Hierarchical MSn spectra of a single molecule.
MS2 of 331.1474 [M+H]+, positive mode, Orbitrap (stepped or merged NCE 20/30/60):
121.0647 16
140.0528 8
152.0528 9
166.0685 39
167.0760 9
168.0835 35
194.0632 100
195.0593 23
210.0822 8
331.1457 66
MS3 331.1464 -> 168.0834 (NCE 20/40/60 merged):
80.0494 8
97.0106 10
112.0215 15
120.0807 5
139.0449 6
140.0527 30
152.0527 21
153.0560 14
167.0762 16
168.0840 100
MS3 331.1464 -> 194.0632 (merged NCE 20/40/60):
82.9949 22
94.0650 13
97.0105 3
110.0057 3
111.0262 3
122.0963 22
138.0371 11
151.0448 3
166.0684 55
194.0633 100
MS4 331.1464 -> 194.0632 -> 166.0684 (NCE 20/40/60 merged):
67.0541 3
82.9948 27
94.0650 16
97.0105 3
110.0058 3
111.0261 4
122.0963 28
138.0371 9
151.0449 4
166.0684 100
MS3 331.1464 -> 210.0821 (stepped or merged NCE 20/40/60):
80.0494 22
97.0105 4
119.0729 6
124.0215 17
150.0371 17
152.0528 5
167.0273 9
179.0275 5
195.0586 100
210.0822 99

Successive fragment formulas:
C18H23N2O2S+ -(C9H9NO2)-> C9H14NS+
C18H23N2O2S+ -(C8H11NO)-> C10H12NOS+ -(CO)-> C9H12NS+
C18H23N2O2S+ -(C8H9O)-> C10H14N2OS+
Question: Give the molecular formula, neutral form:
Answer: C18H22N2O2S
Question: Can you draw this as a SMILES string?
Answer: CCN1CCCc2cc(C(=O)NCc3cccc(OC)c3)sc21
Question: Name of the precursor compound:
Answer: 7-ETHYL-N-[(3-METHOXYPHENYL)METHYL]-4H,5H,6H,7H-THIENO[2,3-B]PYRIDINE-2-CARBOXAMIDE
